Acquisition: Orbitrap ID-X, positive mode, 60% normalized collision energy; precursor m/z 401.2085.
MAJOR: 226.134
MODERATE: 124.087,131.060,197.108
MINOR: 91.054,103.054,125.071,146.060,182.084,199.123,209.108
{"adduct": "[M+H]+", "precursor_ion": "C23H25N6O+", "formula": "C23H24N6O", "groups": "amide; benzene ring; imidazole; pyrimidine", "smiles": "Cc1cc(C)nc(NC(Cc2ccccc2)C(=O)NCc2nc3ccccc3[nH]2)n1"}
